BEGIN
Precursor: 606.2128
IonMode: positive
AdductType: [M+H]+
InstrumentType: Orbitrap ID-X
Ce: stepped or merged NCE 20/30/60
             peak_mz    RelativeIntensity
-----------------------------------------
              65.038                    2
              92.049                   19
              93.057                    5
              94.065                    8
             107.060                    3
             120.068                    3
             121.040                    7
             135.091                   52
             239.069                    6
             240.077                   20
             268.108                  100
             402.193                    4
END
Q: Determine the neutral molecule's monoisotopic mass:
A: 605.2050
Q: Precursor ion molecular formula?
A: C32H28F4N5O3+
Q: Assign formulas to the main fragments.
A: 268.108 C15H14N3O2+; 240.077 C13H10N3O2+; 135.091 C8H11N2+; 94.065 C6H8N+; 92.049 C6H6N+
Q: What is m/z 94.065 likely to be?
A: C6H8N+
Q: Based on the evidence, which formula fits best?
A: C32H27F4N5O3
Q: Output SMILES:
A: CCOc1ccc(-n2c(C(C)N(Cc3cccnc3)C(=O)Cc3ccc(F)c(C(F)(F)F)c3)nc3ncccc3c2=O)cc1
